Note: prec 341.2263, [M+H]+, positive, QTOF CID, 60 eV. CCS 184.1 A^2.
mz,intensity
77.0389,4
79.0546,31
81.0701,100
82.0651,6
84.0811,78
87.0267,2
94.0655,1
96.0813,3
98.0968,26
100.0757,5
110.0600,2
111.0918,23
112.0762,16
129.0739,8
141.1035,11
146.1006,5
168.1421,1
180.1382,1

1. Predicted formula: C18H32N2O2S
2. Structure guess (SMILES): CSC1CCCC(NC(=O)C2CCCN(C(=O)C(C)(C)C)C2)C1
